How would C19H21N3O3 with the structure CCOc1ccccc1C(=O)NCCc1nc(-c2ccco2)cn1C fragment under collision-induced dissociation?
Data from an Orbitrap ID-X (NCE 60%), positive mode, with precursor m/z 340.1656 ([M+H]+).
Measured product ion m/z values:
121.0644 (100), 175.0865 (81), 121.0281 (56), 147.0914 (30), 94.0647 (27), 131.0488 (22), 93.0695 (21), 149.0595 (14), 103.0538 (13), 146.0836 (12), 91.0539 (8), 55.0175 (6), 122.0597 (4), 95.0487 (3), 77.0382 (3)
